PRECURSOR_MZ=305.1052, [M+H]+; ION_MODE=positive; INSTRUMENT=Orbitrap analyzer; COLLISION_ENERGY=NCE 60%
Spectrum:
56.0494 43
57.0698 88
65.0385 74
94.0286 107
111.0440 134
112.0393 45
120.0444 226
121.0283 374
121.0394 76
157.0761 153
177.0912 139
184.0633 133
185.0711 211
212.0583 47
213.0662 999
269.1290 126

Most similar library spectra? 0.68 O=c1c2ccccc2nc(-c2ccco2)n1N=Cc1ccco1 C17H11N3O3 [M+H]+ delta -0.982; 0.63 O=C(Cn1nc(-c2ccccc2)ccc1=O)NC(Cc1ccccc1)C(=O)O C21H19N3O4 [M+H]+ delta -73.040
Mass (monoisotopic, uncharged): 304.0979
Formula: C16H17ClN2O2
Give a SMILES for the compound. CCCCOc1cccc(C(=O)Nc2cccnc2Cl)c1
